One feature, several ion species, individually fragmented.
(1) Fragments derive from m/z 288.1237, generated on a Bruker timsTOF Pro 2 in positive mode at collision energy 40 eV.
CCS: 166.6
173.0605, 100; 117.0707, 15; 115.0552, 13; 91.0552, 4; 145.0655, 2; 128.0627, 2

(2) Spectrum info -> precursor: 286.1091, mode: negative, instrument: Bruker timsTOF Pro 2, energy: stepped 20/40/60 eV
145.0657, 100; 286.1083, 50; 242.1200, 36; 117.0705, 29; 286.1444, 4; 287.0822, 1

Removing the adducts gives 287.1164 from 288.1237 as [M+H]+, 287.1164 from 286.1091 as [M-H]-.
{"formula": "C16H17NO4", "fragments": "from the [M-H]- precursor, 242.1200 C15H16NO2-; 145.0657 C10H9O-; 117.0705 C9H9-", "smiles": "Cc1c(C(=O)N2CCC(C(=O)O)C2)oc2c(C)cccc12"}
